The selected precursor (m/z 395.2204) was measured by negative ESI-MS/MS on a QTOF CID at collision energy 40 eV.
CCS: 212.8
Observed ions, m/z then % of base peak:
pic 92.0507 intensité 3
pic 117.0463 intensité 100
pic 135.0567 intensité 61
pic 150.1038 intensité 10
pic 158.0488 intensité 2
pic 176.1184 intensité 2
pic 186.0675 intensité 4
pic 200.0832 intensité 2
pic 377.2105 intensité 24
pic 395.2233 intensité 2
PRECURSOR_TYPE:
[M-H]-
Theoretical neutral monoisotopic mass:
396.2274
Ion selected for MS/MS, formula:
C21H27N6O2-
Exercise: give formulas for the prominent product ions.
377.2105 C21H25N6O-; 135.0567 C7H7N2O-; 117.0463 C7H5N2-
Label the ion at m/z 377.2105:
C21H25N6O-
Parent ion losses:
H2O (water) to 377.2105
Which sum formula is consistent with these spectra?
C21H28N6O2
Rings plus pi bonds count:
11
Which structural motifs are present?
amide; tertiary amine; aniline nitrogen; benzene ring; piperazine; pyrimidine
Connectivity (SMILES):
Cc1cc(N2CCN(CC(=O)Nc3ccccc3C(N)=O)CC2)nc(C(C)C)n1
